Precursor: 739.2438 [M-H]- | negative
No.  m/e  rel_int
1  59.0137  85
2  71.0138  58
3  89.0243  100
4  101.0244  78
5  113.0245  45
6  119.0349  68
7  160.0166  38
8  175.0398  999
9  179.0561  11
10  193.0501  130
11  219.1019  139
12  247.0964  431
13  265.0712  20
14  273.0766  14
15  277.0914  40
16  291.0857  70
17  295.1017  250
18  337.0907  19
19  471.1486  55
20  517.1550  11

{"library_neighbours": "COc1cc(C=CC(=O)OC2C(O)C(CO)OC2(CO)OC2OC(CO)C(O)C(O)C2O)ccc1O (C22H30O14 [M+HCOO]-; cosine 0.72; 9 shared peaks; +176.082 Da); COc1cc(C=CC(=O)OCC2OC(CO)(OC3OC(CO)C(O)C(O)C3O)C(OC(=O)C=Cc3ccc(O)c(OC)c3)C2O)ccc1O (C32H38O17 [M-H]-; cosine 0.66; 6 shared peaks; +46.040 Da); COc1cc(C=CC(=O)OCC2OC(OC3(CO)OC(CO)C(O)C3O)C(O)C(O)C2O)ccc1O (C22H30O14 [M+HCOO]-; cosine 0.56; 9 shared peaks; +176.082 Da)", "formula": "C34H44O18", "precursor_ion": "C34H43O18-", "groups": "ester; phenol; alcohol; methoxy; glycoside; benzene ring", "smiles": "COc1cc(C=CC(=O)OC(C)(C)C(OC2OC(CO)C(O)C(O)C2O)C(=O)OCc2ccc(OC3OC(CO)C(O)C(O)C3O)cc2)ccc1O", "instrument": "Orbitrap ID-X", "collision_energy": "NCE 30"}
